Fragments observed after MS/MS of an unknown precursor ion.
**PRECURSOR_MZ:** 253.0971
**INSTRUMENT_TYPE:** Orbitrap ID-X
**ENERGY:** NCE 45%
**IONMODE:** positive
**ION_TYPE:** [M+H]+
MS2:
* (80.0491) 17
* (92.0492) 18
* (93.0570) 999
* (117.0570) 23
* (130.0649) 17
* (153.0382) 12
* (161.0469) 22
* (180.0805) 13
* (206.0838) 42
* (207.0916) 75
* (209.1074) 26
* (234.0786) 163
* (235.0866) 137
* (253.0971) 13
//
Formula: C15H12N2O2
Smiles: c1c(C(=O)O)n(Cc2ccncc2)c2ccccc12
